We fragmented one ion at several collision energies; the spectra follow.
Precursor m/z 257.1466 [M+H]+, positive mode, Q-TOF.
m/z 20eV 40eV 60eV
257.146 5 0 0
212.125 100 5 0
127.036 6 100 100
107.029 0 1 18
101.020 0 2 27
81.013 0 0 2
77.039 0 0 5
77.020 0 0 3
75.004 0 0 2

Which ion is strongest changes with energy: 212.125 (C12H16F2N+) at the low end, 127.036 (C7H5F2+) at the high end.
Formula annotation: C13H18F2N2O. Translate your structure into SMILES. CC(C)(C)C(NCc1cccc(F)c1F)C(N)=O.
